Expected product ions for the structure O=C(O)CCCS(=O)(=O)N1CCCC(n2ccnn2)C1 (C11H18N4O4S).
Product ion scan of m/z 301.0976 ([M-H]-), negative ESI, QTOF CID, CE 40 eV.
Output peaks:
m/e;norm. int.;assignment
64.970;3.8;HO2S-
68.025;17.3;C2H2N3-
101.025;18.9;
123.093;100.0;C7H11N2-
215.061;7.8;C7H11N4O2S-
